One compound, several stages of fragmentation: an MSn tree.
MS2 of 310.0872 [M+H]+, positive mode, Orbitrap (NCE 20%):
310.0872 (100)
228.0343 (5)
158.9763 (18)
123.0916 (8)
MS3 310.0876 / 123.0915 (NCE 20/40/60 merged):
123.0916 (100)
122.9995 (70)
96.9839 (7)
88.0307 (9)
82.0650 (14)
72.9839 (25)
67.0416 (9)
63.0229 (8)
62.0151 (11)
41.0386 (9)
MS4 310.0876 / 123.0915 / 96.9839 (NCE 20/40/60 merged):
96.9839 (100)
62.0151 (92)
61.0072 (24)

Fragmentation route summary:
C15H18Cl2N3+, minus C8H7Cl2N gives C7H11N2+
FORMULA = C15H17Cl2N3
SMILES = Cc1nccn1CC1CN(Cc2ccc(Cl)cc2Cl)C1
